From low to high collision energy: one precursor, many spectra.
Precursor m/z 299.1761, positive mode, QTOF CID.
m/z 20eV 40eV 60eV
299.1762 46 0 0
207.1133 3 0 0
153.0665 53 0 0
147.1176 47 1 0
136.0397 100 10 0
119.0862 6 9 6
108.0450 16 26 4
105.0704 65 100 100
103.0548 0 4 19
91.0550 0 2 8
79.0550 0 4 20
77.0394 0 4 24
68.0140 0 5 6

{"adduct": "[M+H]+", "fragments": "153.0665 C7H9N2O2+; 147.1176 C11H15+; 136.0397 C7H6NO2+; 108.0450 C6H6NO+; 79.0550 C6H7+; 77.0394 C6H5+", "formula": "C18H22N2O2", "smiles": "Cc1cccc(C(C)(C)CNC(=O)c2conc2C2CC2)c1"}
